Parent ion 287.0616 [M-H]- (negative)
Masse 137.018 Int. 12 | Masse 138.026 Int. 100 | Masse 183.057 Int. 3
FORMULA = C13H12N4O2S
FRAGMENTS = 138.026 C6H6N2S-, 137.018 C6H5N2S-
NAME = N2-{4H,5H,6H-cyclopenta[d][1,3]thiazol-2-yl}pyridine-2,5-dicarboxamide
SMILES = NC(=O)c1ccc(C(=O)Nc2nc3c(s2)CCC3)nc1
INSTRUMENT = Bruker timsTOF Pro 2
COLLISION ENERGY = 40 eV
CCS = 172.8
